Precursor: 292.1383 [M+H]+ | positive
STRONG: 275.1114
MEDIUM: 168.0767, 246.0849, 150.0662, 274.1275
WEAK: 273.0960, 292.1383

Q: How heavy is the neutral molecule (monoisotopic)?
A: 291.1307
Q: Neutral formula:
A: C11H16F3N5O
Q: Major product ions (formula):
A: 275.1114 C11H14F3N4O+; 246.0849 C10H11F3N3O+; 150.0662 C7H8N3O+
Q: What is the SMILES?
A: NCCC(NC(=O)c1n[nH]c2c1CNCC2)C(F)(F)F
Q: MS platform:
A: Orbitrap ID-X
Q: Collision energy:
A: 30% (normalized)
